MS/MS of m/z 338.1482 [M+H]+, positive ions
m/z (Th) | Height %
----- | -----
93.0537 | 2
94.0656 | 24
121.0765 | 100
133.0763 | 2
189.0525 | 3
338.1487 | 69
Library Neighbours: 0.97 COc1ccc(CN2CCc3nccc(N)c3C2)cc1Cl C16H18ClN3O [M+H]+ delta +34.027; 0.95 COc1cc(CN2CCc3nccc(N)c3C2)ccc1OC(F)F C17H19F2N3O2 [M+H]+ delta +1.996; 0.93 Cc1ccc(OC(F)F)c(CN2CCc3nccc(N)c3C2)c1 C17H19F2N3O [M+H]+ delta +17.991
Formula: C17H18F3N3O
Smiles: Nc1ccnc2c1CN(Cc1ccc(OCC(F)(F)F)cc1)CC2
Instrument: Bruker timsTOF Pro 2
Collision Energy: stepped 20/40/60 eV
Ccs: 182.7
